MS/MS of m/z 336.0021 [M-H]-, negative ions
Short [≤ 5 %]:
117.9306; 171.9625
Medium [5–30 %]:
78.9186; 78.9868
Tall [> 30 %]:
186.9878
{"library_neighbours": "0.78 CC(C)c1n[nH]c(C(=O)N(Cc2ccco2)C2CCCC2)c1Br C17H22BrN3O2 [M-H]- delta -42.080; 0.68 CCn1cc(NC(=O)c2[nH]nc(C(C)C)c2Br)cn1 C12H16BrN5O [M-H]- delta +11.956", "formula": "C10H16BrN3O3S", "fragments": "186.9878 C6H8BrN2-, 78.9868 CH3O2S-, 78.9186 Br-", "groups": "amide, sulfone, pyrazole, aryl bromide", "smiles": "CC(C)c1n[nH]c(C(=O)NCCS(C)(=O)=O)c1Br", "name": "4-bromo-N-(2-methanesulfonylethyl)-3-(propan-2-yl)-1H-pyrazole-5-carboxamide", "instrument": "Bruker timsTOF Pro 2", "collision_energy": "40 eV", "ccs": "178.7"}
